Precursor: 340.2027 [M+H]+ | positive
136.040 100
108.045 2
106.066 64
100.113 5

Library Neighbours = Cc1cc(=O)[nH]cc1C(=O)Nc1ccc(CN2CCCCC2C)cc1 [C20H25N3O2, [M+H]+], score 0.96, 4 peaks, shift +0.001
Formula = C20H25N3O2
Precursor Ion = C20H26N3O2+
Groups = amide; tertiary amine; benzene ring; pyridine
Smiles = Cc1cc(=O)[nH]cc1C(=O)Nc1ccc(CN2CCCCCC2)cc1
Instrument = Bruker timsTOF Pro 2
Collision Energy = 40 eV
Ccs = 195.3
